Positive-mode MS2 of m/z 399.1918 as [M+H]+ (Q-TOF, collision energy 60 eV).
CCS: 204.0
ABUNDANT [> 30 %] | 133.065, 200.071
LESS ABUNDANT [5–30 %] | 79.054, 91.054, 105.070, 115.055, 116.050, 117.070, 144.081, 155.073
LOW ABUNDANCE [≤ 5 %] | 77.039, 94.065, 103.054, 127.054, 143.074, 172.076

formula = C22H26N2O5
smiles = CCc1ccc(-c2cc(C(=O)N3CC4(CCOCC4)CC3CC(=O)O)no2)cc1
